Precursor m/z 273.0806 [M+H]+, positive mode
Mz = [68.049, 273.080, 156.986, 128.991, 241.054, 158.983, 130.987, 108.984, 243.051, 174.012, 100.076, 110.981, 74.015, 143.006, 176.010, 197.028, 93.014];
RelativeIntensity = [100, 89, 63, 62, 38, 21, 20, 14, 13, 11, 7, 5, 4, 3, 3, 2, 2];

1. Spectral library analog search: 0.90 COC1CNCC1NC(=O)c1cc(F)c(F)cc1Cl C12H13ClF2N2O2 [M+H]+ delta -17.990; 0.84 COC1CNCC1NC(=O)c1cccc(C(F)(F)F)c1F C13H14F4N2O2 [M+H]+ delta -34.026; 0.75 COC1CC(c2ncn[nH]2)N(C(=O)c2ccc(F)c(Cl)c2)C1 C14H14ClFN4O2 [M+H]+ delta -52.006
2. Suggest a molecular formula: C12H14ClFN2O2
3. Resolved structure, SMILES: COC1CNCC1NC(=O)c1ccc(Cl)c(F)c1
4. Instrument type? Bruker timsTOF Pro 2
5. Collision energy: 20/40/60 eV combined
6. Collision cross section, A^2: 162.6
